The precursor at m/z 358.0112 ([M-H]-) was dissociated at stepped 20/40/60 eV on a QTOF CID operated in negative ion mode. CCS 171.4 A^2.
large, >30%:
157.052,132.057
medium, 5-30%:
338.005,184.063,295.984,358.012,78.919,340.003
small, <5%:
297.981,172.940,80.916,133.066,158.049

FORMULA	C15H11BrFN5
SMILES	NC1=Nc2nc3ccccc3n2C(c2ccc(Br)cc2F)N1
